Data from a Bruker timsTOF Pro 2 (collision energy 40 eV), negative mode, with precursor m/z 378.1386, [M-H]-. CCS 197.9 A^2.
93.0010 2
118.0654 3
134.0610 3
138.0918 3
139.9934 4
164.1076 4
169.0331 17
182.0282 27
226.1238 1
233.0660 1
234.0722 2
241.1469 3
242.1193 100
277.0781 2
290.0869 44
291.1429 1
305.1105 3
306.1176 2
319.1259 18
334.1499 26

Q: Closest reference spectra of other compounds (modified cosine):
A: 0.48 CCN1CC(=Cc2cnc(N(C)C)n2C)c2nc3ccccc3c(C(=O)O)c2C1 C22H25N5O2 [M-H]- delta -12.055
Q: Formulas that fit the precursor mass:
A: C19H25NO5S (+1.4 ppm), C14H23ClF5N3O (+2.4 ppm), C17H22FN5O2S (-5.1 ppm), C11H24ClF2N5O5 (+6.5 ppm), C11H26FN3O8S (+9.0 ppm); 91 CHNOPSFCl formulas within 10 ppm
Q: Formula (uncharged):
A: C19H25NO5S
Q: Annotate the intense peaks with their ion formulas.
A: 334.1499 C18H24NO3S-; 319.1259 C17H21NO3S-; 290.0869 C15H16NO3S-; 242.1193 C15H16NO2-; 182.0282 C8H8NO2S-
Q: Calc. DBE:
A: 8
Q: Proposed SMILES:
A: C1CCC12CC(C(=O)O)(C(=O)NC(C)c1ccc(S(=O)(=O)CC)cc1)C2
